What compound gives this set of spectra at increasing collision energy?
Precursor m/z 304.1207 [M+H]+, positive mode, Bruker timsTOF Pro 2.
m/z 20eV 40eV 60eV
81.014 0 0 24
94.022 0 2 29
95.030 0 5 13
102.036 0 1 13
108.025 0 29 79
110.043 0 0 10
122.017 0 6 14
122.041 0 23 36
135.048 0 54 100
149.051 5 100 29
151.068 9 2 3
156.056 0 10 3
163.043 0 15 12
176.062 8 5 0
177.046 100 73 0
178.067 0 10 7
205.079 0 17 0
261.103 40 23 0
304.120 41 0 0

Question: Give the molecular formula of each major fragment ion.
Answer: 178.067 C10H9FNO+; 163.043 C7H4FN4+; 108.025 C6H3FN+; 95.030 C6H4F+; 94.022 C6H3F+
Question: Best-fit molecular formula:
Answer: C14H14FN5O2
Question: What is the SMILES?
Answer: Cc1nnnn1-c1ccc(C(=O)N2C3COCC2C3)c(F)c1
